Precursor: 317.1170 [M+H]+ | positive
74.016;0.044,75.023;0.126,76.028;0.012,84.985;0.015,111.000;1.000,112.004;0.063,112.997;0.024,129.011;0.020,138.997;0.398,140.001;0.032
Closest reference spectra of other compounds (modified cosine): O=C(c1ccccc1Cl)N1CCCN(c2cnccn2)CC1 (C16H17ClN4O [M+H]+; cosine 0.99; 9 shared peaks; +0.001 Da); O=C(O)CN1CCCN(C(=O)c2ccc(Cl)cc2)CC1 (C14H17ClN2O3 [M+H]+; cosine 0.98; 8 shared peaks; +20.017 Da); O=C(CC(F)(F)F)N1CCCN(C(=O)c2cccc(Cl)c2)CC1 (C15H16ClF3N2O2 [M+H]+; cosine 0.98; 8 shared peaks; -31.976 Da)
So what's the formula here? C16H17ClN4O
Q: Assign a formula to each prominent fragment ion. 111.000 C6H4Cl+; 75.023 C6H3+; 74.016 C6H2+
Structure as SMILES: CC1CN(C(=O)c2ccc(Cl)cc2)CCN1c1cnccn1
Which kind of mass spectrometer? Bruker timsTOF Pro 2
Collision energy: 60 eV
CCS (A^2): 173.4
